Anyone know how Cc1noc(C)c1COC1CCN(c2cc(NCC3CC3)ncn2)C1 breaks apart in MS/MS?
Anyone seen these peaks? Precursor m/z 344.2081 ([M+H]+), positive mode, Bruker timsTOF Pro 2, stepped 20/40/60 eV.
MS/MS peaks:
mz=68.050, rel=50, ion=C4H6N+
mz=110.061, rel=162, ion=C6H8NO+
mz=123.067, rel=27, ion=C5H7N4+
mz=135.067, rel=25, ion=C6H7N4+
mz=163.098, rel=50, ion=C8H11N4+
mz=177.114, rel=50, ion=C9H13N4+
mz=181.109, rel=90, ion=C8H13N4O+
mz=193.109, rel=26, ion=C9H13N4O+
mz=210.109, rel=46
mz=217.145, rel=57, ion=C12H17N4+
mz=233.141, rel=38, ion=C12H17N4O+
mz=235.156, rel=255, ion=C12H19N4O+
mz=344.209, rel=1000, ion=C18H26N5O2+
CCS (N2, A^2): 178.2
